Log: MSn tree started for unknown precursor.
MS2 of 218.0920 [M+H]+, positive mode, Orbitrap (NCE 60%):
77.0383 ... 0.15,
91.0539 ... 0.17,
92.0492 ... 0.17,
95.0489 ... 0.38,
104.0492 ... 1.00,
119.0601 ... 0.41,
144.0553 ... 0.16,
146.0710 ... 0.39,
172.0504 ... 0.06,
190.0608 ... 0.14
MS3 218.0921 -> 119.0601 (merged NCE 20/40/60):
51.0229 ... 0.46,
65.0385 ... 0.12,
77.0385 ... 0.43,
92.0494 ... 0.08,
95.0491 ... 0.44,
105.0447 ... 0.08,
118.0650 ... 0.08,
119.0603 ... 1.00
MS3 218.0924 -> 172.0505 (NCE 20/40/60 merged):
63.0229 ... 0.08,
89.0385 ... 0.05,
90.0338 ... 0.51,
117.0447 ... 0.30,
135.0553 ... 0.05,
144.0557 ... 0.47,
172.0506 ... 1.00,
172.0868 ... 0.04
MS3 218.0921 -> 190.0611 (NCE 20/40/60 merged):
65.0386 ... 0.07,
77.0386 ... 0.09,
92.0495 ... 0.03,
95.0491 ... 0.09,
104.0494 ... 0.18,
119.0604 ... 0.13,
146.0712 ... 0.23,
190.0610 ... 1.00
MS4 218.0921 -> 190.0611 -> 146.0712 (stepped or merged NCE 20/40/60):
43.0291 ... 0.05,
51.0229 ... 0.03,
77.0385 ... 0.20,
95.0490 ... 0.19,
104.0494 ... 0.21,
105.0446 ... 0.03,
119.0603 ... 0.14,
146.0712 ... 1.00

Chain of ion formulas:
C11H12N3O2+ -(C2H6O)-> C9H6N3O+
C11H12N3O2+ -(C2H4)-> C9H8N3O2+ -(CO2)-> C8H8N3+
Formula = C11H11N3O2
Smiles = CCn1cnnc1-c1ccc(C(=O)O)cc1
